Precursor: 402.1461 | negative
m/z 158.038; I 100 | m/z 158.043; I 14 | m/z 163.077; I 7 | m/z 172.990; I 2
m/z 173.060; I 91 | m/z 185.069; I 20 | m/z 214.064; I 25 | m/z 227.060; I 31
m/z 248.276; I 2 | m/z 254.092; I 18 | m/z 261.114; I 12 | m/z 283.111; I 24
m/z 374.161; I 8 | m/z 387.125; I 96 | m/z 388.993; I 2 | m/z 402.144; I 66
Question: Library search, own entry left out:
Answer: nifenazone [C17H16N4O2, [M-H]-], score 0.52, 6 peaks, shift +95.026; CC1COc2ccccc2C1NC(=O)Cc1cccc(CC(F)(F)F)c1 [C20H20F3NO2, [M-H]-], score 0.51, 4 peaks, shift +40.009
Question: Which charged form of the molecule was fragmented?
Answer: [M-H]-
Question: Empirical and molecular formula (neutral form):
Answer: C23H21N3O4
Question: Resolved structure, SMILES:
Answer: CCc1ccc2oc(C(=O)Nc3c(C)n(C)n(-c4ccccc4)c3=O)cc(=O)c2c1
Question: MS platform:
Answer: Bruker timsTOF Pro 2
Question: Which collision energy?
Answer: 20/40/60 eV combined
Question: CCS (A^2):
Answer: 286.2
